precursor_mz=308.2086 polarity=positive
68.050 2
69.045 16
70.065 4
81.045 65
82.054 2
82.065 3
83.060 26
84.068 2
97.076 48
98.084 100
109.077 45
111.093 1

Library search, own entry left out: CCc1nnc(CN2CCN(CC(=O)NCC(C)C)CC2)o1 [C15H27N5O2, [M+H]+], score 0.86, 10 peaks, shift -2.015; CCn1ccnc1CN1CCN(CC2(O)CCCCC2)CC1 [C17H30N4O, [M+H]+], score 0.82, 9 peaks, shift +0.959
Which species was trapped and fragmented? [M+H]+
Best-fit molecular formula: C15H25N5O2
What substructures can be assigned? amide, tertiary amine, piperazine, imidazole
Candidate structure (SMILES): CCn1cncc1CN1CCN(C2(C(N)=O)CCOC2)CC1
MS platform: Bruker timsTOF Pro 2
Collision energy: 60 eV
CCS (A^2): 178.3
